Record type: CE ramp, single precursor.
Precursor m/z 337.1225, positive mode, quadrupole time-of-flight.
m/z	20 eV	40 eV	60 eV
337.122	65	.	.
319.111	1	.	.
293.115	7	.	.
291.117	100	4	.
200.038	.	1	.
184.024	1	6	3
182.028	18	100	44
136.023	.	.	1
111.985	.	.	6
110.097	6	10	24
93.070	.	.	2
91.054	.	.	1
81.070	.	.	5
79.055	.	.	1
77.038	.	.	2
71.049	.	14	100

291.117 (C15H19N2O2S+) dominates at low energy and 71.049 (C4H7O+) at high energy.
{"adduct": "[M+H]+", "formula": "C16H20N2O4S", "smiles": "O=C(O)C1C2CCCC2CN1C(=O)c1csc(C2CCCO2)n1", "name": "2-[2-(oxolan-2-yl)-1,3-thiazole-4-carbonyl]-octahydrocyclopenta[c]pyrrole-1-carboxylic acid"}
